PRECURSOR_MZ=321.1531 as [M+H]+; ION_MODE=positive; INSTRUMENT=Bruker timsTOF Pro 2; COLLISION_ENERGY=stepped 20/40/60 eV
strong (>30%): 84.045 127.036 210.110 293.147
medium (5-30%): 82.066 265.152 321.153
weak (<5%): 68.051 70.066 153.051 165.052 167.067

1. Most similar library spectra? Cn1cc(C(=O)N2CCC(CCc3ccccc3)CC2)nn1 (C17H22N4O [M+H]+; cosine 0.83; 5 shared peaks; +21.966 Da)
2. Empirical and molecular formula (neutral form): C16H18F2N4O
3. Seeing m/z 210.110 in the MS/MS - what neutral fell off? C4H5N3O
4. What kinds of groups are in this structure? amide, benzene ring, piperidine, aryl fluoride
5. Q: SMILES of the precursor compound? Cn1cc(C(=O)N2CCC(Cc3ccc(F)c(F)c3)CC2)nn1
